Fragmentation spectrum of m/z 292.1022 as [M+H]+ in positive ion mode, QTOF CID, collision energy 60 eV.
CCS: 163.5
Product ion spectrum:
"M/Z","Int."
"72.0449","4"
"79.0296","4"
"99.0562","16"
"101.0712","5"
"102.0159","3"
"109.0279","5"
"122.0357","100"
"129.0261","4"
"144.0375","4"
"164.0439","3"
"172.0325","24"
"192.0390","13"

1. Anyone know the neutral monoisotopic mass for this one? 291.0943
2. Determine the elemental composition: C10H12F3N5O2
3. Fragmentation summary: 192.0390 C6H5F3N3O+; 129.0261 C5H3F2N2+; 101.0712 C4H9N2O+; 99.0562 C4H7N2O+; 72.0449 C3H6NO+
4. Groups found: lactam, urea, piperazine, pyrazole, trifluoromethyl
5. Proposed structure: O=C1CN(C(=O)Nc2ccn(CC(F)(F)F)n2)CCN1
